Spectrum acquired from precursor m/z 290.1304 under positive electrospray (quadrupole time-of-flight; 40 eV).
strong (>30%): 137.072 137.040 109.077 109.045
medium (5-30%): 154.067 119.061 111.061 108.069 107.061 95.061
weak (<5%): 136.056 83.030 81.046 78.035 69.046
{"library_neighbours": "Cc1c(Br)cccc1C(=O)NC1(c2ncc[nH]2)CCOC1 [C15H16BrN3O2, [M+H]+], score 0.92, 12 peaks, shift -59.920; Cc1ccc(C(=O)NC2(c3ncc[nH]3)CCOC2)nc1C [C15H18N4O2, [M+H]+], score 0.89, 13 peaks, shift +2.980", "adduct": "[M+H]+", "formula": "C15H16FN3O2", "fragments": "154.067 C8H9FNO+; 137.040 C8H6FO+; 111.061 C7H8F+; 109.045 C7H6F+", "smiles": "Cc1c(F)cccc1C(=O)NC1(c2ncc[nH]2)CCOC1"}
